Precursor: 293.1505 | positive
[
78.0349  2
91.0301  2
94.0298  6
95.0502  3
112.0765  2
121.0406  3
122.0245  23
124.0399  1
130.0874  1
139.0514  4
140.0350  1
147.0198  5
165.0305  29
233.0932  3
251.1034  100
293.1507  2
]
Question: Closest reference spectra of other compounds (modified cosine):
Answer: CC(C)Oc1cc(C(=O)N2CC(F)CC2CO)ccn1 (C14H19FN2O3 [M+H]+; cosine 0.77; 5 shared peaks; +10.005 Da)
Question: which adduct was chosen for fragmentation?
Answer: [M+H]+
Question: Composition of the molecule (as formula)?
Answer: C15H20N2O4
Question: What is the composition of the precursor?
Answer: C15H21N2O4+
Question: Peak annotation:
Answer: 251.1034 C12H15N2O4+, 122.0245 C6H4NO2+, 94.0298 C5H4NO+
Question: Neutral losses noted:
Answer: C3H6 (propene) to 251.1034
Question: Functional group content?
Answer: carboxylic acid; amide; pyridine
Question: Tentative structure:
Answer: CC(C)Oc1ccc(C(=O)NC2CCCC2C(=O)O)cn1
Question: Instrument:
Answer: Bruker timsTOF Pro 2
Question: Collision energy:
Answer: stepped 20/40/60 eV
Question: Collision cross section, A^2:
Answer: 175.2
